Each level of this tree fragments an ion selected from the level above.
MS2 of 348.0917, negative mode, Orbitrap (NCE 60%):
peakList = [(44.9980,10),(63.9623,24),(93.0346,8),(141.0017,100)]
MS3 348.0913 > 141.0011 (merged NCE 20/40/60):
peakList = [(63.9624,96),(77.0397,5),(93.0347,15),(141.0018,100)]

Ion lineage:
C17H18NO5S- -(C11H13NO3)-> C6H5O2S-
{"adduct": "[M+HCOO]-", "formula": "C16H17NO3S", "smiles": "Cc1ccccc1NC(=O)CCS(=O)(=O)c1ccccc1"}
